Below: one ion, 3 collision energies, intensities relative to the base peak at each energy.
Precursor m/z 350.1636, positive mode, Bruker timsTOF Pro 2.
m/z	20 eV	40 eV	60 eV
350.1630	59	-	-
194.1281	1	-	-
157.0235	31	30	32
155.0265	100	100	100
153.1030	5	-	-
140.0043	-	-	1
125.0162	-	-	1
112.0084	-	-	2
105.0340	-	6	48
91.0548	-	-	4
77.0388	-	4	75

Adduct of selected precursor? [M+H]+. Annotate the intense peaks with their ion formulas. 155.0265 C8H8ClO+, 105.0340 C7H5O+, 77.0388 C6H5+. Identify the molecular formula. C18H24ClN3O2. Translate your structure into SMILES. CCc1nnc(C2CCCN(Cc3ccc(OC)c(Cl)c3)C2C)o1.
